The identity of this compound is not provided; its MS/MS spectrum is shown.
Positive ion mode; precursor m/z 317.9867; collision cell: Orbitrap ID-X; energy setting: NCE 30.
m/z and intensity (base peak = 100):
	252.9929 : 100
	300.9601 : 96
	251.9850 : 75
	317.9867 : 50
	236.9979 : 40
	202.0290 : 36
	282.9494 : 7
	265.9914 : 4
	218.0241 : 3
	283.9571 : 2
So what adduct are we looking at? [M+H]+. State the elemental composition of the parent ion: C11H10Cl2N3O2S+. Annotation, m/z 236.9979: C11H7Cl2N2+. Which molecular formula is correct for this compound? C11H9Cl2N3O2S. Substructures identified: aniline nitrogen, sulfonamide, benzene ring, pyridine, aryl chloride. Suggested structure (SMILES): NS(=O)(=O)c1cccnc1Nc1cccc(Cl)c1Cl.
